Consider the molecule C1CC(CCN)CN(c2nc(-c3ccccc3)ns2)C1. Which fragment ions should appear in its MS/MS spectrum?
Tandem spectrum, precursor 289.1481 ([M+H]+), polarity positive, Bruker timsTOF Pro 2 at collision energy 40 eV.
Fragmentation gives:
MZ=112.112; abundance=100
MZ=136.022; abundance=40
MZ=142.069; abundance=35
MZ=272.122; abundance=30
MZ=104.050; abundance=29
MZ=110.097; abundance=26
MZ=204.060; abundance=19
MZ=137.107; abundance=17
MZ=163.032; abundance=16
MZ=178.043; abundance=15
MZ=190.044; abundance=15
MZ=169.080; abundance=11
